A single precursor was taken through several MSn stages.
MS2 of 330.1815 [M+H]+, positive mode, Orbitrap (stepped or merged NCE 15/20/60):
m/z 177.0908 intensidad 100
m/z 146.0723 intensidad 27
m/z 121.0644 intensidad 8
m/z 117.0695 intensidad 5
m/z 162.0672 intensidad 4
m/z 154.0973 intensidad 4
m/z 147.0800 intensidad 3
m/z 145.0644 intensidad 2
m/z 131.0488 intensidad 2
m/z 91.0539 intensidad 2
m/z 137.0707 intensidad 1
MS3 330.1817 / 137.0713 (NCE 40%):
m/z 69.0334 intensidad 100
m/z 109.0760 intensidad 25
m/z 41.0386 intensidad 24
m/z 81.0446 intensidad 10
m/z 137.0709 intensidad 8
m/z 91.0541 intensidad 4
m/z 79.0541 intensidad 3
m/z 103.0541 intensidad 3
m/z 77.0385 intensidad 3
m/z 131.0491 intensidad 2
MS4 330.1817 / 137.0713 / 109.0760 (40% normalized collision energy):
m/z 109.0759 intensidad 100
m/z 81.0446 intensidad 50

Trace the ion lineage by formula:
C18H24N3O3+, minus C11H15NO2 gives C7H9N2O+, minus CO gives C6H9N2+
Which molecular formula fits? C18H23N3O3. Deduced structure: COc1cc2c(cc1OC)C(NC(=O)CCCn1cccn1)CC2.
